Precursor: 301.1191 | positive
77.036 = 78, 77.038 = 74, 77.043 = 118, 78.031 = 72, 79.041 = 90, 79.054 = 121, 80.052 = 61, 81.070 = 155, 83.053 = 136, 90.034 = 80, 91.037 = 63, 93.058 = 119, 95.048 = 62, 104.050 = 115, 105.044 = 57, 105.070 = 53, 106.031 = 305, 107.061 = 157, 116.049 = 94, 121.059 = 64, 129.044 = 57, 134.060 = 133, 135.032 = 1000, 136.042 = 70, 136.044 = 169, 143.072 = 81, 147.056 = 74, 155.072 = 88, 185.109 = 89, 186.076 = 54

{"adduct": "[M+H-H2O]+", "formula": "C16H18N2O5", "groups": "carboxylic acid; amide; methoxy; carbamate; benzene ring", "smiles": "COC(=O)Nc1cccc(NC(=O)C2CC=CCC2C(=O)O)c1", "instrument": "Bruker timsTOF Pro 2", "collision_energy": "60 eV", "ccs": "167.0"}
